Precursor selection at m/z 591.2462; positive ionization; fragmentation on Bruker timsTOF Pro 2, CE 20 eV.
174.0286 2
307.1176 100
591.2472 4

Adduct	[2M+Na]+
Formula	C15H16N4O2
Name	N-(4-methyl-3-oxo-3,4-dihydropyrazin-2-yl)-1,2,3,4-tetrahydroisoquinoline-2-carboxamide
Smiles	c1cnc(NC(=O)N2CCc3ccccc3C2)c(=O)n1C
